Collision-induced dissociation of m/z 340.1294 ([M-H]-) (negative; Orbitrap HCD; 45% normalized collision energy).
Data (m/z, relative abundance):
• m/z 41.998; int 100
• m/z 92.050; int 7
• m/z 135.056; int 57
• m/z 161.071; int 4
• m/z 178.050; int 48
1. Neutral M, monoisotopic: 341.1376
2. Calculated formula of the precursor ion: C18H18N3O4-
3. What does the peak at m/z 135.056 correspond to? C7H7N2O-
4. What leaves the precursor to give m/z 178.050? C9H10N2O
5. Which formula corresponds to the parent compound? C18H19N3O4
6. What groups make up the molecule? amide; benzene ring; pyridine
7. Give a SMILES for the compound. Cc1ccc(C(=O)NCCNC(=O)c2ccc3c(c2)OCCO3)cn1
